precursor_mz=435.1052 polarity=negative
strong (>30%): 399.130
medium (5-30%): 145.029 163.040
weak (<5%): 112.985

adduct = [M+Cl]-
formula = C18H24O10
precursor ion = C18H24ClO10-
fragments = 399.130 C18H23O10-; 163.040 C9H7O3-; 145.029 C9H5O2-
class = Glycerolipids
groups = ester, phenol, alcohol, glycoside, benzene ring
name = Regaloside H
smiles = O=C(C=Cc1ccc(O)cc1)OC(CO)COC1OC(CO)C(O)C(O)C1O
instrument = Orbitrap ID-X
collision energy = 20% (normalized)
